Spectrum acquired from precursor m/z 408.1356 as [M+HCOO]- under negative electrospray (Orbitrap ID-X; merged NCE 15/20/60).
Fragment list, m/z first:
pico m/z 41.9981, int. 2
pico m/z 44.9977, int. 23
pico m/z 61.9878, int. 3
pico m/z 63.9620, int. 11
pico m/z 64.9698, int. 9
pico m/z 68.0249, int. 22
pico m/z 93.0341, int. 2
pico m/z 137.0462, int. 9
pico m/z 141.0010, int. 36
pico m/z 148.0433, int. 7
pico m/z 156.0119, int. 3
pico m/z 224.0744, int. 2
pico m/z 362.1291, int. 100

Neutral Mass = 363.1365
Precursor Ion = C17H22N5O5S-
Formula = C16H21N5O3S
Smiles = O=C(NCCn1cncn1)c1ccccc1S(=O)(=O)N1CCCCC1
